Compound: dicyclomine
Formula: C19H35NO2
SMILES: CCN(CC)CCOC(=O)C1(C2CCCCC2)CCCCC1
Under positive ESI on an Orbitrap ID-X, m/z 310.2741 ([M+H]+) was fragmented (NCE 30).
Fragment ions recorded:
+++ (> 30 %):
83.086; 95.086; 100.112; 109.101; 165.164; 237.186
++ (5–30 %):
81.070; 97.101; 118.123; 123.117; 155.107; 310.275
+ (≤ 5 %):
55.054; 67.054
